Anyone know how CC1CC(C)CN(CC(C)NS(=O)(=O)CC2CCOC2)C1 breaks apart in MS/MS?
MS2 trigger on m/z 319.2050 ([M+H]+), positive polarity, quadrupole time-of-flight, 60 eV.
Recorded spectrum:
83.0496 <12>(C5H7O+) 83.0861 <14>(C6H11+) 86.0967 <4>(C5H12N+) 97.1024 <7>(C7H13+) 98.0971 <6>(C6H12N+) 110.0967 <4>(C7H12N+) 112.1131 <15>(C7H14N+) 114.1288 <7>(C7H16N+) 124.1127 <16>(C8H14N+) 126.1284 <100>(C8H16N+) 152.1443 <5>(C10H18N+) 154.1597 <55>(C10H20N+)
Collision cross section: 171.5
